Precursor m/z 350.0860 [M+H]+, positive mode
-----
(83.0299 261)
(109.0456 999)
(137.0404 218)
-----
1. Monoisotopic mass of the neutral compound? 349.0784
2. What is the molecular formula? C17H16FNO4S
3. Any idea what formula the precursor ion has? C17H17FNO4S+
4. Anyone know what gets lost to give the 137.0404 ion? C9H11NO3S
5. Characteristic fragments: 109.0456 = fluorobenzyl
6. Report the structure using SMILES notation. O=C(CS(=O)Cc1cc(F)cc2c1OCOC2)Nc1ccccc1
7. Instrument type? Bruker timsTOF Pro 2
8. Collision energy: 60 eV
9. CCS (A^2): 168.5
